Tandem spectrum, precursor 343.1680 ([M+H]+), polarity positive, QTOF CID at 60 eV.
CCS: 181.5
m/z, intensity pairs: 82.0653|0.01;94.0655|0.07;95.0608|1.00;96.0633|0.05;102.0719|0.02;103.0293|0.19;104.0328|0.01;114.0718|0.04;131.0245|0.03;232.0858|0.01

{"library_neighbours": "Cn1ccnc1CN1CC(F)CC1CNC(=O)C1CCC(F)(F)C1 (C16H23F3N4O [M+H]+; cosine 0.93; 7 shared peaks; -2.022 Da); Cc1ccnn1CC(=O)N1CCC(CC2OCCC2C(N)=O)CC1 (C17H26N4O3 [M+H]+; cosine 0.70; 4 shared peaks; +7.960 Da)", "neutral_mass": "342.1604", "candidate_formulas": "C17H19FN6O (+0.8 ppm), C11H21F3N6O3 (-5.8 ppm), C16H26F4OS (-9.7 ppm); 56 CHNOPSFCl formulas within 10 ppm", "formula": "C17H19FN6O", "precursor_ion": "C17H20FN6O+", "fragments": "103.0293 C6H3N2+, 95.0608 C5H7N2+, 94.0655 C6H8N+", "smiles": "Cn1ccnc1CN1CC(F)CC1CNC(=O)c1ccc(C#N)cn1"}
